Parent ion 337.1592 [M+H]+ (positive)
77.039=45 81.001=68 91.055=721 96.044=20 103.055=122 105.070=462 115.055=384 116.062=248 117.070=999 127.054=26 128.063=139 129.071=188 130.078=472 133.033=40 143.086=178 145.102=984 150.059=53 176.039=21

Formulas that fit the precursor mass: C17H24N2O3S (+3.5 ppm), C15H26F2N2S2 (+4.1 ppm), C14H28N2O3S2 (-6.6 ppm), C16H23F3O4 (-8.7 ppm); 48 CHNOPSFCl formulas within 10 ppm. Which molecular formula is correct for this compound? C17H24N2O3S. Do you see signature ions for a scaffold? 91.055 = benzyl/tropylium. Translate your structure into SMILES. CC1CCC(NC(=O)N2CCC(S(C)(=O)=O)C2)c2ccccc21. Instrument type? Bruker timsTOF Pro 2. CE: 60 eV.
